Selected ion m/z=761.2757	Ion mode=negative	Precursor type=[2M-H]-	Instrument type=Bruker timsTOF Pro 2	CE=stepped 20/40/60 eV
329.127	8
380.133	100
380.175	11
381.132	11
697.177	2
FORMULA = C17H18F3N5O2
FRAGMENTS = 380.133 C17H17F3N5O2-
